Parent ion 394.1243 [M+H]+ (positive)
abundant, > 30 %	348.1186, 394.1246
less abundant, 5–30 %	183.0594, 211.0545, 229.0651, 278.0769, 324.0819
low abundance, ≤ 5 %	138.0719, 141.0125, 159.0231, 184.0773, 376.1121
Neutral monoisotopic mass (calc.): 393.1159
Possible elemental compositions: C12H28ClN3O5S2 (+2.9 ppm), C18H20FN3O4S (+3.0 ppm), C21H17ClFN5 (+3.5 ppm), C16H23ClF2N3O2P (-3.6 ppm), C26H19NOS (-4.4 ppm); 142 CHNOPSFCl formulas within 10 ppm
What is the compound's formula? C18H20FN3O4S
Elemental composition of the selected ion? C18H21FN3O4S+
Top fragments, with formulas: 348.1186 C17H19FN3O2S+, 324.0819 C14H15FN3O3S+, 278.0769 C13H13FN3OS+
Predicted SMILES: CC(C)C(=O)Nc1nc(CC(=O)NC(Cc2ccc(F)cc2)C(=O)O)cs1
Instrument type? Bruker timsTOF Pro 2
Collision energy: 20 eV
CCS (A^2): 187.0
